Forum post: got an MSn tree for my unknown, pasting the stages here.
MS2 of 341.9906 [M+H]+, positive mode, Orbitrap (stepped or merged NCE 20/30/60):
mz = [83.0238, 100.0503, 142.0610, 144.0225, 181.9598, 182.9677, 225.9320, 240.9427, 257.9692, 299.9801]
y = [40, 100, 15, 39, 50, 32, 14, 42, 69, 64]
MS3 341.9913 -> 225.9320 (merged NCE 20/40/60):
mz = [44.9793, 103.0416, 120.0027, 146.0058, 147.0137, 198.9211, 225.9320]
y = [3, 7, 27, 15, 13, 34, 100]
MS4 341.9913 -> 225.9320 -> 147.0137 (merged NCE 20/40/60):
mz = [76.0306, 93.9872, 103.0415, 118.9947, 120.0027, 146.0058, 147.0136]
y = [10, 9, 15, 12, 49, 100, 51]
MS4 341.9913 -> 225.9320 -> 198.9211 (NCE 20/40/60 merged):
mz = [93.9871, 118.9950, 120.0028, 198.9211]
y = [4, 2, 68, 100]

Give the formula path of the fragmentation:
C12H13BrN3O2S+ -(C4H8N2O2)-> C8H5BrNS+ -(Br)-> C8H5NS+
C12H13BrN3O2S+ -(C4H8N2O2)-> C8H5BrNS+ -(CHN)-> C7H4BrS+
{"formula": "C12H12BrN3O2S", "smiles": "CC(=O)NC1=NN(C(C)=O)C(c2ccc(Br)cc2)S1", "name": "N-[4-acetyl-5-(4-bromophenyl)-4,5-dihydro-1,3,4-thiadiazol-2-yl]acetamide"}
